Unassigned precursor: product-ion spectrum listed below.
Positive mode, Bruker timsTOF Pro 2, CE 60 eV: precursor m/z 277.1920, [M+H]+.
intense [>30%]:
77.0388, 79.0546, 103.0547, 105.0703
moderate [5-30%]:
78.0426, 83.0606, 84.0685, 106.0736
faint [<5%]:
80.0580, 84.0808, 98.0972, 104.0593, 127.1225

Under [M+H]+, neutral M equals 277.1920 - 1.0073 = 276.1847 Da.
10 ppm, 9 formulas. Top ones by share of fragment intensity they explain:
C9H24N8S +0.9 ppm, 23%
C16H24N2O2 +3.4 ppm, 99%
C9H21FN8O +9.0 ppm, 26%
Highest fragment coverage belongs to C16H24N2O2, which deviates by +3.4 ppm and has RDBE 6.
Explaining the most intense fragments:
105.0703 C8H9+, loss of C8H16N2O2
103.0547 C8H7+, loss of C8H18N2O2
84.0685 C4H8N2+, loss of C12H17O2
83.0606 C4H7N2+, loss of C12H18O2
79.0546 C6H7+, loss of C10H18N2O2
77.0388 C6H5+, loss of C10H20N2O2; phenyl
The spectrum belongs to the C16H24N2O2 compound CCC(C(=O)O)N1CCN(Cc2cccc(C)c2)CC1.
